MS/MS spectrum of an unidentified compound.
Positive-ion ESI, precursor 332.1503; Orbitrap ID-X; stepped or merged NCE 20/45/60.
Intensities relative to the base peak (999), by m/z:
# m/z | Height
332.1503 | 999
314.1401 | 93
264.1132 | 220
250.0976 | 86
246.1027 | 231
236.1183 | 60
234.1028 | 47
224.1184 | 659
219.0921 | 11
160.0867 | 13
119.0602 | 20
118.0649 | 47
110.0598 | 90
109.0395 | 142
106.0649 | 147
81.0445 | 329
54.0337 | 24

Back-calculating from [M+H]+, 332.1503 - 1.0073 yields a neutral mass of 331.1430 Da.
The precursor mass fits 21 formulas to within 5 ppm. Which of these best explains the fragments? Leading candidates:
C19H17N5O -0.9 ppm, 100%
C11H21N7O3S +1.1 ppm, 100%
C11H19ClFN9 -1.7 ppm, 72%
C16H18FN5O2 -4.3 ppm, 73%
Result: C19H17N5O (-0.9 ppm, RDBE 14). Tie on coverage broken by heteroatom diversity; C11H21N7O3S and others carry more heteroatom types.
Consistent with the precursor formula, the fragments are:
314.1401 C19H16N5+, loss of water (H2O)
264.1132 C16H14N3O+, loss of C3H4N2
250.0976 C15H12N3O+, loss of C4H6N2
246.1027 C16H12N3+, loss of C3H6N2O
236.1183 C15H14N3+, loss of C4H4N2O
224.1184 C14H14N3+, loss of C5H4N2O
109.0395 C5H5N2O+, loss of C14H13N3
106.0649 C7H8N+, loss of C12H10N4O
81.0445 C4H5N2+, loss of C15H13N3O
Structural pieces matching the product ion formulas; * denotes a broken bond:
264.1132 *CC(=O)Nc1ccccc1-c1cn2cccc(C)c2n1
250.0976 *C(=O)Nc1ccccc1-c1cn2cccc(C)c2n1
224.1184 *Nc1ccccc1-c1cn2cccc(C)c2n1
109.0395 *C(=O)Cn1cccn1
Final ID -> Cc1cccn2cc(-c3ccccc3NC(=O)Cn3cccn3)nc12 | C19H17N5O
